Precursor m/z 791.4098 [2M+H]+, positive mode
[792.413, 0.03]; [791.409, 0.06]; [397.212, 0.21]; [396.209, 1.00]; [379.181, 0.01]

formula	C23H26FN3O2
instrument	Bruker timsTOF Pro 2
collision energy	20 eV
ccs	277.0
